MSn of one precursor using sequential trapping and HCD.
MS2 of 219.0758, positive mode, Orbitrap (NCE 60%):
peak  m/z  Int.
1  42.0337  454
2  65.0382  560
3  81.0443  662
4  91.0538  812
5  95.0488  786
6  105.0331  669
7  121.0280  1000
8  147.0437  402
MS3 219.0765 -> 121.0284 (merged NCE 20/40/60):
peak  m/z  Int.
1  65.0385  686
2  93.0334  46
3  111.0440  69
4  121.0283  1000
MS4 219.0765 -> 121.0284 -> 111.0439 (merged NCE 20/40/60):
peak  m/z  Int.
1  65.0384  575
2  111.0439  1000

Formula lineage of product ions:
C11H11N2O3+ -(C4H6N2O)-> C7H5O2+
What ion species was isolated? [M+H]+. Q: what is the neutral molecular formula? C11H10N2O3. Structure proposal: Cn1cc(Oc2ccccc2C(=O)O)cn1. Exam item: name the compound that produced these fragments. 2-[(1-methyl-1H-pyrazol-4-yl)oxy]benzoic acid.
